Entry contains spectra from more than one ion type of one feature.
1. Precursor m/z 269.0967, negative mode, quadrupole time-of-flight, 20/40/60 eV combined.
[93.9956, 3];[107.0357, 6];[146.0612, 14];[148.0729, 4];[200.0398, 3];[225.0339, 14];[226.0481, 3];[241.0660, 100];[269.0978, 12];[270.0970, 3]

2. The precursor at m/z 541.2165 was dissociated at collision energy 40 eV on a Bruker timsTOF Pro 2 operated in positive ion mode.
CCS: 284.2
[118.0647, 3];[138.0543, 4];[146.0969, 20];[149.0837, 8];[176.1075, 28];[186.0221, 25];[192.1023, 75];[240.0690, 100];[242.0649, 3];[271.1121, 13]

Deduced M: 270.1040 from 269.0967 as [M-H]-; 270.1046 from 541.2165 as [2M+H]+.
- Deduce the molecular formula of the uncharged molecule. C12H18N2O3S
- Can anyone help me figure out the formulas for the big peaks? from the [M-H]- precursor, 241.0660 C10H13N2O3S-; 225.0339 C9H9N2O3S-; 200.0398 C8H10NO3S-; 146.0612 C9H8NO-
- Can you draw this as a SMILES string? O(C)c1cc(NC2CCC2)ccc1S(=O)(=O)NC
- Identify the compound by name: 4-(cyclobutylamino)-2-methoxy-N-methylbenzene-1-sulfonamide
